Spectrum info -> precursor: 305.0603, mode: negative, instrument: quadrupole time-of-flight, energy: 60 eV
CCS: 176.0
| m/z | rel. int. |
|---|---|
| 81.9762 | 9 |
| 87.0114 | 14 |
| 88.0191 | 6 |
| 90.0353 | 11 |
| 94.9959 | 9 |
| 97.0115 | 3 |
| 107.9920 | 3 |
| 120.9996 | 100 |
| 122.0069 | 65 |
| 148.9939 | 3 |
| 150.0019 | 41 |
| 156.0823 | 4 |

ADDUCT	[M-H]-
NEUTRAL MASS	306.0674
PRECURSOR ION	C14H13N2O4S-
FRAGMENTS	150.0019 C7H4NOS-, 148.9939 C7H3NOS-, 122.0069 C6H4NS-, 120.9996 C6H3NS-, 90.0353 C6H4N-
FORMULA	C14H14N2O4S
RDBE	9
GROUPS	carboxylic acid; amide; thiophene
SMILES	C1CCCC1(NC(=O)c1ncoc1-c1cccs1)C(=O)O
